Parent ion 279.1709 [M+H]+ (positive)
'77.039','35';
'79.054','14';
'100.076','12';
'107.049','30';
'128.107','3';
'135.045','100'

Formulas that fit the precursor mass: C8H22N8OS (-0.4 ppm), C15H22N2O3 (+2.1 ppm), C13H24F2N2S (+2.9 ppm), C13H19FN6 (-6.8 ppm); 12 CHNOPSFCl formulas within 10 ppm
Which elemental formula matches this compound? C15H22N2O3
Any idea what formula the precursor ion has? C15H23N2O3+
Assign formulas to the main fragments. 135.045 C8H7O2+, 107.049 C7H7O+, 77.039 C6H5+
Deduced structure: Cc1ccc(C(=O)NCCCN2CCOCC2)c(O)c1
What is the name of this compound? 2-hydroxy-4-methyl-N-[3-(morpholin-4-yl)propyl]benzamide
Instrument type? Bruker timsTOF Pro 2
Collision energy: 60 eV
Collision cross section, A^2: 165.5
